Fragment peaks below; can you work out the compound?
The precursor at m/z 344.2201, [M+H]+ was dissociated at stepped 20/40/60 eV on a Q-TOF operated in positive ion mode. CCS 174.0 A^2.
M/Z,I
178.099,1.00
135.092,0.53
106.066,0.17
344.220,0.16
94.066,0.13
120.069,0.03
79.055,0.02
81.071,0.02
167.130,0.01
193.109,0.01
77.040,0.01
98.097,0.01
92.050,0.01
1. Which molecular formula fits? C17H25N7O
2. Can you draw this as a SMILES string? CN(C)c1cccc(CNC(=O)N2CCC(Cn3cncn3)CC2)n1
